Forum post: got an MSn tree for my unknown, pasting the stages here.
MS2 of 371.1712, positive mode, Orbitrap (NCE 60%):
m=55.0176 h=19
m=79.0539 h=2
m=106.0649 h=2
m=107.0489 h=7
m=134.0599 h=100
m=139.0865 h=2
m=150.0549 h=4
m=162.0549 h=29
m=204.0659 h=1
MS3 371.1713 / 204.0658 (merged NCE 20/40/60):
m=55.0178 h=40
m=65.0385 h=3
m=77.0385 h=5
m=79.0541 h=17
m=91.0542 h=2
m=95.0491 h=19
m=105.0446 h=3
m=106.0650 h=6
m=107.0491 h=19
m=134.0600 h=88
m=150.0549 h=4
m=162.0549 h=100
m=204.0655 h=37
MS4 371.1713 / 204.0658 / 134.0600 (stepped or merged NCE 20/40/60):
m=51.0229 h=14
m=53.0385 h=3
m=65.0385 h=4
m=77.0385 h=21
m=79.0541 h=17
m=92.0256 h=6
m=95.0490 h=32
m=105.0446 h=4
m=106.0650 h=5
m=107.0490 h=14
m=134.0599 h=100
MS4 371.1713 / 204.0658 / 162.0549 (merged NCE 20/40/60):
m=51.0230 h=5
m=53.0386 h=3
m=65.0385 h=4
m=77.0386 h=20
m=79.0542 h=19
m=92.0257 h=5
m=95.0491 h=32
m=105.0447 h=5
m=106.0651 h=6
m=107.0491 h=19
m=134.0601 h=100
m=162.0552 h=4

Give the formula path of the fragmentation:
C19H23N4O4+, minus C8H13N3O gives C11H10NO3+, minus C3H2O2 gives C8H8NO+
C19H23N4O4+, minus C8H13N3O gives C11H10NO3+, minus C2H2O gives C9H8NO2+
- Anyone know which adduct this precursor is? [M+H]+
- Which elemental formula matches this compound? C19H22N4O4
- Can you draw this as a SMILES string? Cc1noc(C2CCCN(C(=O)CCN3C(=O)COc4ccccc43)C2)n1
